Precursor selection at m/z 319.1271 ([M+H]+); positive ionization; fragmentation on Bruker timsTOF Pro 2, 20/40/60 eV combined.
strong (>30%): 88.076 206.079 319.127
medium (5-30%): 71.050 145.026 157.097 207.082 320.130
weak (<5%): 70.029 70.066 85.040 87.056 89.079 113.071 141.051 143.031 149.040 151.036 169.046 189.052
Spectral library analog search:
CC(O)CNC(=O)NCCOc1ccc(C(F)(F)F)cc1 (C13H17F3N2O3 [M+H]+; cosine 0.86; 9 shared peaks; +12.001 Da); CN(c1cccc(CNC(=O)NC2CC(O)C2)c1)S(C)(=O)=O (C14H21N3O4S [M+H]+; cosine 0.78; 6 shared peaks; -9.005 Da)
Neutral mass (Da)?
318.1191
Possible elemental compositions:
C9H23FN4O3S2 (+0.8 ppm), C14H17F3N2O3 (+2.2 ppm), C19H20ClFO (+3.6 ppm), C7H23ClN8S2 (+7.1 ppm), C14H20ClF5 (+7.7 ppm); 56 CHNOPSFCl formulas within 10 ppm
Molecular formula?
C14H17F3N2O3
How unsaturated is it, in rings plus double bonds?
6
Connectivity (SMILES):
C1COCC1NC(=O)NCCOc1ccc(C(F)(F)F)cc1
